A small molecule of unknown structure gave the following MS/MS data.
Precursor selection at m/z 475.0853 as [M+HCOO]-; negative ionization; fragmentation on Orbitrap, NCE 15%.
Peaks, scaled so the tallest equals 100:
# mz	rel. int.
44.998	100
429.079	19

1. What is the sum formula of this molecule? C20H19ClN4O3S
2. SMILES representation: COC(=O)CC1N=C(c2ccc(Cl)cc2)c2c(sc(CO)c2C)-n2c(C)nnc21
